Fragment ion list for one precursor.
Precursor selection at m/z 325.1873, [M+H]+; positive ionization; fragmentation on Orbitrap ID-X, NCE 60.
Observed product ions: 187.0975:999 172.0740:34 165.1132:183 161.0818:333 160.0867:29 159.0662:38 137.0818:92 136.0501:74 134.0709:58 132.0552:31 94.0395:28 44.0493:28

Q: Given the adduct [M+H]+, what is the neutral mass? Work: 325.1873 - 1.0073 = 324.1800 Da.
The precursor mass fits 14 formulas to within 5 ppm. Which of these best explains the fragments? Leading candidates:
C15H24N4O4 +0.8 ppm, 44%
C8H21F5N8 -2.8 ppm, 55%
C16H20N8 -3.3 ppm, 96%
C9H25N8O3P +4.0 ppm, 55%
Record: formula C16H20N8; mass accuracy -3.3 ppm; RDBE 11; chosen by fragment support.
How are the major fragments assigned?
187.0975 C10H11N4+, loss of C6H10N4
172.0740 C9H8N4+, loss of C7H13N4
165.1132 C8H13N4+, loss of C8H8N4
161.0818 C8H9N4+, loss of C8H12N4
159.0662 C8H7N4+, loss of C8H14N4
137.0818 C6H9N4+, loss of C10H12N4
134.0709 C7H8N3+, loss of C9H13N5
132.0552 C7H6N3+, loss of C9H15N5
It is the C16H20N8 compound drawn as CCNc1nccc(N2CCN(c3nccn4nccc34)CC2)n1.
